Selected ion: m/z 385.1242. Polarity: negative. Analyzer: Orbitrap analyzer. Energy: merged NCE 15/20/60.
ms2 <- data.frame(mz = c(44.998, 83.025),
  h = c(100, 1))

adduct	[M+HCOO]-
neutral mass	340.1257
candidate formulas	C16H21FN2O3S (+0.9 ppm), C24H17FO (-1.0 ppm), C18H25ClO2S (-1.1 ppm), C12H20N8S2 (+2.2 ppm), C10H22FN6O2PS (+3.9 ppm); 34 CHNOPSFCl formulas within 5 ppm
formula	C16H21FN2O3S
groups	amide, sulfonamide, benzene ring, piperidine, aryl fluoride
smiles	CCS(=O)(=O)N1CCC(C(=O)N2CCc3cc(F)ccc32)CC1
